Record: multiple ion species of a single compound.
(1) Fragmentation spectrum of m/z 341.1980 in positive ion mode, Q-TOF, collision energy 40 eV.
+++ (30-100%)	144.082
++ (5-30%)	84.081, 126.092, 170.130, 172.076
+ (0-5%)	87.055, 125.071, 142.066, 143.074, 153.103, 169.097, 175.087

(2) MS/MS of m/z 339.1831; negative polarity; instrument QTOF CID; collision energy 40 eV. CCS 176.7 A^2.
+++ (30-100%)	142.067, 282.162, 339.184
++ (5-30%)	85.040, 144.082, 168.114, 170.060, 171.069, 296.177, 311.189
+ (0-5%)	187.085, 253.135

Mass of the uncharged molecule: 340.1907 from 341.1980 as [M+H]+; 340.1904 from 339.1831 as [M-H]-.
FORMULA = C19H24N4O2
FRAGMENTS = from the [M-H]- precursor, 311.189 C18H23N4O-; 296.177 C18H22N3O-; 282.162 C17H20N3O-; 144.082 C10H10N-; 142.067 C10H8N-
SMILES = Cc1ccc2c(CC(=O)N3CCC(N4CCNC4=O)CC3)c[nH]c2c1
